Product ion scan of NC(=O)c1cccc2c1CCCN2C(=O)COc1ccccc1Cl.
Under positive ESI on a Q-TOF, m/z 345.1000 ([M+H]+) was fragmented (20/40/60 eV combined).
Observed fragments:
345.1005 100 C18H18ClN2O3+
174.0920 91 C11H12NO+
217.0980 86 C12H13N2O2+
118.0655 51 C8H8N+
146.0608 28 C9H8NO+
175.0892 26
131.0734 22 C9H9N+
132.0813 22 C9H10N+
189.1028 20 C11H13N2O+
176.0950 16 C10H12N2O+
146.0970 12 C10H12N+
130.0654 11 C9H8N+
159.0681 11
160.0757 8 C10H10NO+
200.0712 8 C12H10NO2+
172.0762 8 C11H10NO+
173.0759 7
133.0525 6
91.0547 6 C7H7+
117.0703 6 C9H9+
